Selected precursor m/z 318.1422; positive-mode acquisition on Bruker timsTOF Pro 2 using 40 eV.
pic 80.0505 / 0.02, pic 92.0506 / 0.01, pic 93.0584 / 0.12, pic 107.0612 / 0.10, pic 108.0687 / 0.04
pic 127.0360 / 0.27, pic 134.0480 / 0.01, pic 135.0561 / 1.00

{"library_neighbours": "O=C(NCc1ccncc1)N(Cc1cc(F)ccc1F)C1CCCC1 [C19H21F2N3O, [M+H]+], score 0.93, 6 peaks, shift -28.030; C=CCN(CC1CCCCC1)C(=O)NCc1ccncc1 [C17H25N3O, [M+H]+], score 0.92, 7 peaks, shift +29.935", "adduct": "[M+H]+", "formula": "C17H17F2N3O", "smiles": "O=C(NCc1ccncc1)N(Cc1ccc(F)cc1F)C1CC1"}
